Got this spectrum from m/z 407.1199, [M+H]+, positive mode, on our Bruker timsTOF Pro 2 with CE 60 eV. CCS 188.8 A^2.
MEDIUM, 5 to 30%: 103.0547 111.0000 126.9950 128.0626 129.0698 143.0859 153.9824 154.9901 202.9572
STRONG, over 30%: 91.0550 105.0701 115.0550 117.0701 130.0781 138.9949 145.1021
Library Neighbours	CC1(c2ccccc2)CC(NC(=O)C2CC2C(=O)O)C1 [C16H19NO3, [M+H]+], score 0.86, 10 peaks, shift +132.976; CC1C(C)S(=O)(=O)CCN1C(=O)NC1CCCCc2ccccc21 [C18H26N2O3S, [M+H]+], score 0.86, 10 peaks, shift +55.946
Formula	C20H23ClN2O3S
Fragments	145.1021 C11H13+, 117.0701 C9H9+, 91.0550 C7H7+
Diagnostic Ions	91.0550 = benzyl/tropylium
Smiles	CN(C)S(=O)(=O)c1ccc(Cl)c(C(=O)NCC2CCCc3ccccc32)c1
Name	2-chloro-5-(dimethylsulfamoyl)-N-[(1,2,3,4-tetrahydronaphthalen-1-yl)methyl]benzamide
